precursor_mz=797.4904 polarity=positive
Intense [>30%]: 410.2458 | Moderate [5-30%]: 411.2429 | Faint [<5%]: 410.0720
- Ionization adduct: [2M+Na]+
- What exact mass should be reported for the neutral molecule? 387.2522
- Best-fit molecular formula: C22H33N3O3
- rdbe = 8
- MS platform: Bruker timsTOF Pro 2
- Energy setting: 20 eV
- CCS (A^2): 287.7
